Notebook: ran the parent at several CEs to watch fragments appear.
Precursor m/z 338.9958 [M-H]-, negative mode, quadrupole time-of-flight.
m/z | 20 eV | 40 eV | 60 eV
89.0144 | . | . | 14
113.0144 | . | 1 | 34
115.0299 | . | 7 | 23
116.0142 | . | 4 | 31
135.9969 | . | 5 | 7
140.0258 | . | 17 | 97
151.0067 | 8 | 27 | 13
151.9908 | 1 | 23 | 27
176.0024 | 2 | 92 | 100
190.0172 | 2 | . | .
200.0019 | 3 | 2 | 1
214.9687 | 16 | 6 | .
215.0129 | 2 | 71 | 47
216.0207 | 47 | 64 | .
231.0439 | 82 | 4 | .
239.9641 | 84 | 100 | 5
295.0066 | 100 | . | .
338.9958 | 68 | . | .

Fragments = 295.0066 C11H8ClN4O2S-, 214.9687 C7H4ClN2O2S-, 89.0144 C5HN2-
Formula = C12H9ClN4O4S
Smiles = Cn1nc(NS(=O)(=O)c2ccc(C#N)c(Cl)c2)cc1C(=O)O
